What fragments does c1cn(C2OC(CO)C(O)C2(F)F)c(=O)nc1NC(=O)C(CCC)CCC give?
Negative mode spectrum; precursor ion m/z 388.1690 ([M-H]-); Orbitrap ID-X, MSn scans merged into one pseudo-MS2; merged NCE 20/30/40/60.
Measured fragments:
moz 41.9982 | y 288 | assignment CNO-
moz 82.0097 | y 43
moz 89.0143 | y 36 | assignment C5HN2-
moz 109.0204 | y 569
moz 110.0359 | y 164 | assignment C4H4N3O-
moz 119.0248 | y 51 | assignment C6H3N2O-
moz 129.0267 | y 70 | assignment C5H3F2N2-
moz 149.0354 | y 54 | assignment C7H5N2O2-
moz 162.0307 | y 36 | assignment C7H4N3O2-
moz 191.1186 | y 125
moz 219.0581 | y 45 | assignment C8H9F2N2O3-
moz 222.0516 | y 109 | assignment C9H8N3O4-
moz 236.1398 | y 256 | assignment C12H18N3O2-
moz 292.1657 | y 148 | assignment C15H22N3O3-
moz 305.1499 | y 70 | assignment C16H21N2O4-
moz 318.1449 | y 106 | assignment C16H20N3O4-
moz 322.0225 | y 59
moz 324.0214 | y 50
moz 345.1617 | y 999 | assignment C16H23F2N2O4-
moz 388.1677 | y 209 | assignment C17H24F2N3O5-
